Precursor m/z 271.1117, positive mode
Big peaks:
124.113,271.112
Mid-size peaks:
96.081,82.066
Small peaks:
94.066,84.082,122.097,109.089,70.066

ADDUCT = [M+H]+
FORMULA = C12H18N2O3S
FRAGMENTS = 124.113 C8H14N+, 96.081 C6H10N+, 94.066 C6H8N+, 82.066 C5H8N+
DIAGNOSTIC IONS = 84.082 = tetrahydropyridinium (piperidine type)
GROUPS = tertiary amine; sulfonamide; piperidine; furan
SMILES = C=CCN1CCC(NS(=O)(=O)c2ccco2)CC1
INSTRUMENT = Bruker timsTOF Pro 2
COLLISION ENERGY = 20/40/60 eV combined
CCS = 156.0
